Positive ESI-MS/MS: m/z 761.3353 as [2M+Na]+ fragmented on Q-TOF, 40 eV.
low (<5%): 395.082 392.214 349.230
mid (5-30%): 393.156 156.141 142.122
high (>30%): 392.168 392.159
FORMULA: C17H27N3O4S
PRECURSOR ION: C34H54N6NaO8S2+
SMILES: CC(=O)Nc1ccc(S(=O)(=O)NCC(C(C)C)N2CCOCC2)cc1
NAME: N-(4-{[3-methyl-2-(morpholin-4-yl)butyl]sulfamoyl}phenyl)acetamide
